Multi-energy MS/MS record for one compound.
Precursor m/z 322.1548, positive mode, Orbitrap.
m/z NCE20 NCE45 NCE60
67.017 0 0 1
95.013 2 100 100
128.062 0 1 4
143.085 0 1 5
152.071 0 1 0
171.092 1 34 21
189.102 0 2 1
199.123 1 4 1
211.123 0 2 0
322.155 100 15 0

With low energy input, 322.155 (C19H20N3O2+) is the prominent product ion; with high energy input, 95.013 (C5H3O2+) is.
Q: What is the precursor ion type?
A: [M+H]+
Q: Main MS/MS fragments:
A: 171.092 C11H11N2+, 95.013 C5H3O2+
Q: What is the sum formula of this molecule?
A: C19H19N3O2
Q: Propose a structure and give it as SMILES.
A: Cc1cccc(-c2cc3n(n2)CCCN(C(=O)c2ccoc2)C3)c1
